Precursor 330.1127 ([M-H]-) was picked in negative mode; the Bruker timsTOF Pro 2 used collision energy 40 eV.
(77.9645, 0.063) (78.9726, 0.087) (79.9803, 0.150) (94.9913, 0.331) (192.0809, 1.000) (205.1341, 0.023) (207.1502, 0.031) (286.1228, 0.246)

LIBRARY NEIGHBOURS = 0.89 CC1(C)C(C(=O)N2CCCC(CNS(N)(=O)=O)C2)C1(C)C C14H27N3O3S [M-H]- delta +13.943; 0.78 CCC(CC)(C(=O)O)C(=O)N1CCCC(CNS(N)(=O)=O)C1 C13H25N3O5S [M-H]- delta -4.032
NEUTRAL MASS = 331.1202
CANDIDATE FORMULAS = C13H21N3O5S (-0.7 ppm), C9H20F2N5O4P (-6.4 ppm), C11H24ClFN3O3P (-8.5 ppm), C8H19ClFN7O4 (+8.7 ppm), C12H13F4N7 (+9.4 ppm); 59 CHNOPSFCl formulas within 10 ppm
FORMULA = C13H21N3O5S
NEUTRAL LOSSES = CO2 (carbon dioxide) to 286.1228
RDBE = 5
GROUPS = carboxylic acid, amide, sulfonamide, piperidine
SMILES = NS(=O)(=O)NCC1CCCN(C(=O)C2(C(=O)O)CC=CC2)C1
